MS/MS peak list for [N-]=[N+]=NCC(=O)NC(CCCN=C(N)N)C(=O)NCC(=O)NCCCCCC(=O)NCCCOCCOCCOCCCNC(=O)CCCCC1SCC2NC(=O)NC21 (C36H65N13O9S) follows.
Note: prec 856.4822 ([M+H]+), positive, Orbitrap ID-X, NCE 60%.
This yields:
strong (>30%): 58.0649 [C3H8N+] 70.0648 [C4H8N+] 96.0804 [C6H10N+] 123.0260 [C7H7S+] 125.0706 [C6H9N2O+] 153.0657 [C7H9N2O2+] 154.0860 [C8H12NO2+] 154.1225 [C9H16NO+] 166.0684 226.1013 227.0851 [C10H15N2O2S+] 284.1436
